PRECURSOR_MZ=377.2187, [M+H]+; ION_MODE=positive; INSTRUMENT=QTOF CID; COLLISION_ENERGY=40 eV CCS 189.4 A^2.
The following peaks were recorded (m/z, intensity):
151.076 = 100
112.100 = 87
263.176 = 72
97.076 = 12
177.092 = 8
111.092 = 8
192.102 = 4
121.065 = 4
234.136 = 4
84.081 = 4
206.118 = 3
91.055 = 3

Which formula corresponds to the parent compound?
C19H28N4O4
Putative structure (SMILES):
COCc1noc(C(C)N2CCN(Cc3cc(OC)cc(OC)c3)CC2)n1
